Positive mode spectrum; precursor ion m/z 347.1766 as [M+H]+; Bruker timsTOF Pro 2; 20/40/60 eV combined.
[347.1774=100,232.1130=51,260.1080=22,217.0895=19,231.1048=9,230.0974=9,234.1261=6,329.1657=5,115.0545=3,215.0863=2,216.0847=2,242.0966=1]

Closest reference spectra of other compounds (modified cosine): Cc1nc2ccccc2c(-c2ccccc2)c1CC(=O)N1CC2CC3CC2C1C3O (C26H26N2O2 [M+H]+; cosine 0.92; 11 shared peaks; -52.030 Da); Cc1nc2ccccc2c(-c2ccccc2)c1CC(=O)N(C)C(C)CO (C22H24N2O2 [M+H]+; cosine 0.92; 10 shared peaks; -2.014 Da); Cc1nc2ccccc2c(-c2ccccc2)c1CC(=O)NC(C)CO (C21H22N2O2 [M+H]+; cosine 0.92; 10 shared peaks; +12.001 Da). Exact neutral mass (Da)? 346.1681. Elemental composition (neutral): C22H22N2O2. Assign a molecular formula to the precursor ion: C22H23N2O2+. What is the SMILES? Cc1nc2ccccc2c(-c2ccccc2)c1CC(=O)N1CCC(O)C1.
